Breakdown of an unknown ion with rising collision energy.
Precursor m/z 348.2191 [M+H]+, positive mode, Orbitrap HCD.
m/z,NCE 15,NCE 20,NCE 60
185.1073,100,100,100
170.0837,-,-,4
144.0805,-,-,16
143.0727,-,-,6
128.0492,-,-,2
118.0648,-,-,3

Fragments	185.1073 C12H13N2+
Formula	C21H25N5
Smiles	Cc1nn(-c2ccccc2)c(C)c1CN1CCN(c2ccccn2)CC1
Name	1-[(3,5-DIMETHYL-1-PHENYL-1H-PYRAZOL-4-YL)METHYL]-4-(PYRIDIN-2-YL)PIPERAZINE
